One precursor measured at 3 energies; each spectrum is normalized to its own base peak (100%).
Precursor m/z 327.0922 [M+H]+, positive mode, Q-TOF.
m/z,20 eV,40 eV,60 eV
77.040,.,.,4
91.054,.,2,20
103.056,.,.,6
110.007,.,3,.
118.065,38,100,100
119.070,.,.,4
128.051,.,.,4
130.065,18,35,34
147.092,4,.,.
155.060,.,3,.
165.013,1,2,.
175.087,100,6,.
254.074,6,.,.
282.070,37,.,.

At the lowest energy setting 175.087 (C10H11N2O+) is the base peak; at the highest, 118.065 (C8H8N+) is.
Deduce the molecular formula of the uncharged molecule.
C16H14N4O2S
SMILES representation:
NC(=O)C1Cc2ccccc2N1Cc1nc(-c2cccs2)no1
